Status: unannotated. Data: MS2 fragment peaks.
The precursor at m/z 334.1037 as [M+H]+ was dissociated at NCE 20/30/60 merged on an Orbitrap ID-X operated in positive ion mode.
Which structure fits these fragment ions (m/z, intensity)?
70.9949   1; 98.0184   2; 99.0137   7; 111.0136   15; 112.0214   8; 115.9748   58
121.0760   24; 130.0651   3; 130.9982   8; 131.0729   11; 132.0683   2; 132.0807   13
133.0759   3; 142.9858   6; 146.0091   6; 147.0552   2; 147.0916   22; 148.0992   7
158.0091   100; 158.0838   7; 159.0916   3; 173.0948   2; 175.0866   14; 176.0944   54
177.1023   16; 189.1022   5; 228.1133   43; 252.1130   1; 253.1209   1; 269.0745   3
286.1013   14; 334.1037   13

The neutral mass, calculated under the [M+H]+ assumption, is 334.1037 - 1.0073 = 333.0964 Da.
We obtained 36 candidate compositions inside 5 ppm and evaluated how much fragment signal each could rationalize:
C16H19N3OS2 -1.6 ppm, 100%
C12H16FN3O7 -2.4 ppm, 79%
C10H16ClN7O4 +3.6 ppm, 83%
C10H16ClN7O4 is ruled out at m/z 111.0136, a fragment that C16H19N3OS2 explains as C5H5NS+.
We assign C16H19N3OS2, which fits the MS/MS peaks best (-1.6 ppm; RDBE = 9).
Taking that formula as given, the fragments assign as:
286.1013 C15H16N3OS+, loss of methanethiol (CH4S)
177.1023 C10H13N2O+, loss of C6H7NS2
176.0944 C10H12N2O+, loss of C6H8NS2
175.0866 C10H11N2O+, loss of C6H9NS2
158.0091 C6H8NS2+, loss of C10H12N2O
147.0916 C9H11N2+, loss of C7H9NOS2
132.0807 C9H10N+, loss of C7H10N2OS2
121.0760 C7H9N2+, loss of C9H11NOS2
111.0136 C5H5NS+, loss of C11H15N2OS
Likely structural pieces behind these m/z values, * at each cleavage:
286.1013 *Cc1cnc(CNc2ccc3c(c2)CCCC(=O)N3)s1
177.1023 *Nc1ccc2c(c1)CCCC(=O)N2
176.0944 *Nc1ccc2c(c1)CCCC(=O)N2
175.0866 *Nc1ccc2c(c1)CCCC(=O)N2
Identified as CSCc1cnc(CNc2ccc3c(c2)CCCC(=O)N3)s1 (molecular formula C16H19N3OS2).
